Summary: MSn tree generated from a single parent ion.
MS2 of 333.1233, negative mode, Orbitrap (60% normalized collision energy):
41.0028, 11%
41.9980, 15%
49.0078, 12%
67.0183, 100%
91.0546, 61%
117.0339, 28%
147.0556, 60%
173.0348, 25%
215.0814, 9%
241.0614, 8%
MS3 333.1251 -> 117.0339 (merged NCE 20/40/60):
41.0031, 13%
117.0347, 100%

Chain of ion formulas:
C20H17N2O3- -(C12H12N2O2)-> C8H5O-
- Precursor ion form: [M-H]-
- Composition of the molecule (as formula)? C20H18N2O3
- Compound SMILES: Cc1ccc(NC(=O)c2ccco2)cc1NC(=O)Cc1ccccc1
